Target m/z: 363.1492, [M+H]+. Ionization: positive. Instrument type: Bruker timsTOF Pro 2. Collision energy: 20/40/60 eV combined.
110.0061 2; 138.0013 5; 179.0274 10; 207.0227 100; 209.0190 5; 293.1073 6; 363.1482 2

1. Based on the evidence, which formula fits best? C17H22N4O3S
2. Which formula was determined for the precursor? C17H23N4O3S+
3. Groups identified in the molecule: amide; piperazine; thiophene; pyrimidine
4. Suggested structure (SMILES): Cc1c(C(=O)N2CCN(C(=O)C(C)C)CC2)sc2ncn(C)c(=O)c12
5. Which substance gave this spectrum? 3,5-dimethyl-6-[4-(2-methylpropanoyl)piperazine-1-carbonyl]-3H,4H-thieno[2,3-d]pyrimidin-4-one
